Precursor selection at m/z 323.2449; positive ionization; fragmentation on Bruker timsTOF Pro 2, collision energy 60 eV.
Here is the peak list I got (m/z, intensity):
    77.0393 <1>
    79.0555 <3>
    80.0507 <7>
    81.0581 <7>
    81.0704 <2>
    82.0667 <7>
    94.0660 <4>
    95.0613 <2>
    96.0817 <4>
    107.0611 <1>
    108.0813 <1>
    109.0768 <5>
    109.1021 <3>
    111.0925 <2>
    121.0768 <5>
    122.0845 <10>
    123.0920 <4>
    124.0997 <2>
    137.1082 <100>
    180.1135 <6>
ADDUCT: [M+H]+
FORMULA: C17H30N4O2
SMILES: C1(C)(C)CC(NC(=O)NCCc2c(C)nn(C)c2C)C(C)(C)O1
